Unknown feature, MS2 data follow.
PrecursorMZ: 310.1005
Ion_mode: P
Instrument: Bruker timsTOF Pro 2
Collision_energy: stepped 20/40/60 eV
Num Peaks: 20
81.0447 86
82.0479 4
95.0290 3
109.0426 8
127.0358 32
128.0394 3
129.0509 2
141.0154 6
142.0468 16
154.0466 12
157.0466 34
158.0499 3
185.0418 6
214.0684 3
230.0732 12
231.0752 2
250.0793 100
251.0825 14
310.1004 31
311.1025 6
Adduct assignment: [M+H]+. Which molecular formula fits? C14H13F2N3O3. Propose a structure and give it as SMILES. COC(=O)C(NC(=O)Cn1cccn1)c1cc(F)ccc1F. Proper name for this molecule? methyl 2-(2,5-difluorophenyl)-2-[2-(1H-pyrazol-1-yl)acetamido]acetate.
